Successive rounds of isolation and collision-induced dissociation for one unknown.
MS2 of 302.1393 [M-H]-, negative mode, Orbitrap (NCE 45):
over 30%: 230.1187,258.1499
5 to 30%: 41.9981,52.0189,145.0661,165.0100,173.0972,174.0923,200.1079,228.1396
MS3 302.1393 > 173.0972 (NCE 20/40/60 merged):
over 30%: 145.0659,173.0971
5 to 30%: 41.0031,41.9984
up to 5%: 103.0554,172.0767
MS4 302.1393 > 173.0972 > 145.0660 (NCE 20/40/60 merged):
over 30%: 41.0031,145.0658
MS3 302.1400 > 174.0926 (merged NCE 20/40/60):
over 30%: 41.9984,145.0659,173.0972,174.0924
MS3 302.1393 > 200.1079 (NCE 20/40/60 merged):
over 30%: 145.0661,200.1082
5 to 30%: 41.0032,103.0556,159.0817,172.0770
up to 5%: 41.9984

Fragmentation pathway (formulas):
C17H20NO4- -(C6H8O3)-> C11H12NO-
C17H20NO4- -(C4H6O3)-> C13H14NO-
1. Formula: C17H21NO4
2. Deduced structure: O=C(NC1(C(=O)O)CCOCC1)c1ccc(C2CCC2)cc1
